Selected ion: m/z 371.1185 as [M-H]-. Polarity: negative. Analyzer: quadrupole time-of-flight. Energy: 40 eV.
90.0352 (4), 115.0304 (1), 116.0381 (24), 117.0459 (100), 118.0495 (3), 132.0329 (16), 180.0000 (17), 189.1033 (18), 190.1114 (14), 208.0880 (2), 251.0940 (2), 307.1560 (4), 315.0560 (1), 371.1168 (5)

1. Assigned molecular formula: C18H20N4O3S
2. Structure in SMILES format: CC(C)(C)NC(=O)c1ccc(NS(=O)(=O)c2c[nH]c3ncccc23)cc1
